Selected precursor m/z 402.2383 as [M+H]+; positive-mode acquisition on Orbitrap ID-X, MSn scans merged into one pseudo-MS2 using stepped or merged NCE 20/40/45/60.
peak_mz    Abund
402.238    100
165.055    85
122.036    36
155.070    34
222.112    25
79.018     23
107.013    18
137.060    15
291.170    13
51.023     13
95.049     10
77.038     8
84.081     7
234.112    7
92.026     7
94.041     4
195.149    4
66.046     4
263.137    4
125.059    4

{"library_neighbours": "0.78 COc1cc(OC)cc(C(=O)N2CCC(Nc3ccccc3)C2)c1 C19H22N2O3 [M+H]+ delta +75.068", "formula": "C22H31N3O4", "precursor_ion": "C22H32N3O4+", "fragments": "222.112 C12H16NO3+, 165.055 C9H9O3+, 122.036 C7H6O2+", "rdbe": "9", "smiles": "COc1cc(OC)cc(C(=O)N2CCCN(C3CCN(CC4CC4)C3=O)CC2)c1", "name": "1-(CYCLOPROPYLMETHYL)-3-[4-(3,5-DIMETHOXYBENZOYL)-1,4-DIAZEPAN-1-YL]PYRROLIDIN-2-ONE"}
